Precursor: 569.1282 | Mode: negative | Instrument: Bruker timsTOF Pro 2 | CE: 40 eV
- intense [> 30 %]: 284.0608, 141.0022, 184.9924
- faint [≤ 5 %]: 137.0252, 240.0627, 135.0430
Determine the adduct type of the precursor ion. [2M-H]-
Which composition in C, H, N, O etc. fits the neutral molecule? C12H15NO5S
Annotation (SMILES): CCC1(O)CN(S(=O)(=O)c2ccc(C(=O)O)cc2)C1
Molecule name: 4-[(3-ethyl-3-hydroxyazetidin-1-yl)sulfonyl]benzoic acid
